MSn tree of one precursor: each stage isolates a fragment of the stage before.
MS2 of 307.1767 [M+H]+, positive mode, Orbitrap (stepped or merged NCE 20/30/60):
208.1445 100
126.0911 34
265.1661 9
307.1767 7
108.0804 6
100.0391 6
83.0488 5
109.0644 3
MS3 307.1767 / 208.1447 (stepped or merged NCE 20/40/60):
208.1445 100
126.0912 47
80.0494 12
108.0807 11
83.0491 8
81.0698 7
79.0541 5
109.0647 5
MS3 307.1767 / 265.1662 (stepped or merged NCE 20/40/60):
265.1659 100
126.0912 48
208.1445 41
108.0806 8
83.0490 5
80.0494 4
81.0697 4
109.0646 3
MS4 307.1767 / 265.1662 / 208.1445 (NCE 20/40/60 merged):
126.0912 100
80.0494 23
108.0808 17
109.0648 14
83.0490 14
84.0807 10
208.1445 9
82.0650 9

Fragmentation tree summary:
C15H23N4O3+, minus C4H5NO2 gives C11H18N3O+
C15H23N4O3+, minus C2H2O gives C13H21N4O2+, minus C2H3NO gives C11H18N3O+
Q: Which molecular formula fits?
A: C15H22N4O3
Q: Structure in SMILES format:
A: C(C)(=O)NCC(=O)N1CCCC(Cc2nc(C3CC3)no2)C1
